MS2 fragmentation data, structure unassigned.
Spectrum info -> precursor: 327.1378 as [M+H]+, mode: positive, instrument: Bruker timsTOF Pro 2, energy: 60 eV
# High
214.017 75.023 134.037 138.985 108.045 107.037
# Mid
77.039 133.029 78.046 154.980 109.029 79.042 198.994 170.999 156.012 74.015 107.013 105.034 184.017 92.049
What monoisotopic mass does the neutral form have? 326.1300
Q: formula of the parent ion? C15H23N2O4S+
Can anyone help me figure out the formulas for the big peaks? 214.017 C8H8NO4S+, 154.980 C6H3O3S+, 138.985 C6H3O2S+, 134.037 C8H6O2+, 133.029 C8H5O2+, 78.046 C6H6+, 77.039 C6H5+, 75.023 C6H3+
Give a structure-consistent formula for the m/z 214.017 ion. C8H8NO4S+
Seeing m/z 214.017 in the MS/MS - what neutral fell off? C7H15N
Signature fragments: 105.034 = benzoyl; 77.039 = phenyl
What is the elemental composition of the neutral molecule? C15H22N2O4S
How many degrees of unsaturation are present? 6
Contained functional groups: amide, methoxy, sulfonamide, benzene ring, piperidine
Exam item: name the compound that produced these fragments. 3-(3,5-dimethylpiperidine-1-carbonyl)-4-methoxybenzene-1-sulfonamide
Which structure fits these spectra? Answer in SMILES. COc1ccc(S(N)(=O)=O)cc1C(=O)N1CC(C)CC(C)C1
